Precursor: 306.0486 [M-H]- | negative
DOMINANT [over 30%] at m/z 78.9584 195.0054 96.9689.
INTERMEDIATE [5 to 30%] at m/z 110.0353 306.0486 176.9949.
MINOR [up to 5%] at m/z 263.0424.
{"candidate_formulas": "C14H8F3N3O2 (-3.2 ppm), C9H14N3O7P (-3.5 ppm), C9H14FN5O2S2 (-4.6 ppm); 33 CHNOPSFCl formulas within 5 ppm", "formula": "C9H14N3O7P", "rdbe": "5", "class": "Pyrimidine nucleotides", "smiles": "Nc1ccn(C2CC(O)C(COP(=O)(O)O)O2)c(=O)n1", "name": "[(2R,3S,5R)-3-hydroxy-5-(2-hydroxy-4-iminopyrimidin-1-yl)oxolan-2-yl]methyl dihydrogen phosphate", "instrument": "Orbitrap ID-X", "collision_energy": "30% (normalized)"}
